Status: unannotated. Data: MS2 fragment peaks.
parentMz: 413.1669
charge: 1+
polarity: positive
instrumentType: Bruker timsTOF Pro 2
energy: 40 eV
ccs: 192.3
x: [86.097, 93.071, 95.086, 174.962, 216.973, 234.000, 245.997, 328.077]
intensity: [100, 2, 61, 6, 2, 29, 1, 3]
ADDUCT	[M+H]+
FORMULA	C20H29ClN2O3S
GROUPS	amide; tertiary amine; benzene ring; piperidine; aryl chloride
SMILES	O=C(CS(=O)(=O)c1ccc(Cl)cc1)NCC1(N2CCCCC2)CCCCC1
